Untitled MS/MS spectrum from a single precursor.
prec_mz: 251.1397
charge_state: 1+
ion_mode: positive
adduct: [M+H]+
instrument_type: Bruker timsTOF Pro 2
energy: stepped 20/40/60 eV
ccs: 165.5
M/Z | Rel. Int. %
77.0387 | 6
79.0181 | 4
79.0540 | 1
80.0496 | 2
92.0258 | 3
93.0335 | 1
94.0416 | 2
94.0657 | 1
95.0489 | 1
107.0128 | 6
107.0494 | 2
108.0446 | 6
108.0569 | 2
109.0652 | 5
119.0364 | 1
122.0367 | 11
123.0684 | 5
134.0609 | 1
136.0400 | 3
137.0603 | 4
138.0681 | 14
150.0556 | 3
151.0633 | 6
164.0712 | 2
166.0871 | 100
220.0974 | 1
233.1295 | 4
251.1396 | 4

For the [M+H]+ case the neutral comes to 251.1397 - 1.0073 = 250.1324 Da.
Mass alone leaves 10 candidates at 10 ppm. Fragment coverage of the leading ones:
C13H18N2O3 +2.7 ppm, 96%
C11H20F2N2S +3.6 ppm, 2%
C8H19ClN6O +6.1 ppm, 51%
C7H19N6O2P +6.8 ppm, 73%
C11H15FN6 -7.2 ppm, 5%
We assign C13H18N2O3, which fits the MS/MS peaks best (+2.7 ppm; RDBE = 6).
Annotated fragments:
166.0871 C9H12NO2+, loss of C4H7NO
151.0633 C8H9NO2+, loss of C5H10NO
138.0681 C8H10O2+, loss of C5H9N2O
122.0367 C7H6O2+, loss of C6H13N2O
109.0652 C7H9O+, loss of C6H10N2O2
108.0446 C6H6NO+, loss of C7H13NO2
77.0387 C6H5+, loss of C7H14N2O3; phenyl
Fragment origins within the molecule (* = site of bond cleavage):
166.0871 *CN(*)c1cc(OC)cc(OC)c1
151.0633 *N(*)c1cc(OC)cc(OC)c1
138.0681 *c1cc(OC)cc(OC)c1
Structure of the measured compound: 1-(3,5-dimethoxyphenyl)-3-(methylamino)pyrrolidin-2-one, C13H18N2O3, CNC1CCN(c2cc(OC)cc(OC)c2)C1=O.
